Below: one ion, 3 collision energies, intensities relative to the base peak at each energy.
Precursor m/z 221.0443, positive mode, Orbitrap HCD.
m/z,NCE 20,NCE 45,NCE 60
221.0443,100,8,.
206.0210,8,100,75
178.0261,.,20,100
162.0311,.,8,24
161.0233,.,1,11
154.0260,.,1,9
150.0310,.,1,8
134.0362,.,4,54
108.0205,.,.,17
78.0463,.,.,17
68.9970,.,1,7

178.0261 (C9H6O4+) becomes the base peak at high energy, while 221.0443 (C11H9O5+) holds that role at low energy.
1. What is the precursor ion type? [M+H]+
2. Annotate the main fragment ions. 206.0210 C10H6O5+, 178.0261 C9H6O4+, 162.0311 C9H6O3+, 161.0233 C9H5O3+, 134.0362 C8H6O2+
3. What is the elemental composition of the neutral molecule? C11H8O5
4. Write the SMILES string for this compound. COc1cccc2oc(C(=O)O)cc(=O)c12
5. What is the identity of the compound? 5-METHOXY-4-OXO-4H-CHROMENE-2-CARBOXYLIC ACID
